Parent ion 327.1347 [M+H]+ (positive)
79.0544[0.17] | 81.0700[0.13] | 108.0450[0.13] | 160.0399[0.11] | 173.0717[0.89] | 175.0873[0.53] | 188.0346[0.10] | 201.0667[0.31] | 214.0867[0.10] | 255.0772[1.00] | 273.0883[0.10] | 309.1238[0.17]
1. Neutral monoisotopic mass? 326.1267
2. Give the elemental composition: C18H18N2O4
3. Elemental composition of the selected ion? C18H19N2O4+
4. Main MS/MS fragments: 309.1238 C18H17N2O3+, 255.0772 C14H11N2O3+, 201.0667 C11H9N2O2+, 175.0873 C10H11N2O+, 173.0717 C10H9N2O+, 108.0450 C6H6NO+, 81.0700 C6H9+, 79.0544 C6H7+
5. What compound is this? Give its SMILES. O=C(O)C1CC=CCC1C(=O)Nc1ccc2oc(C3CC3)nc2c1
6. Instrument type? Bruker timsTOF Pro 2
7. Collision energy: 40 eV
8. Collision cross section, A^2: 183.3
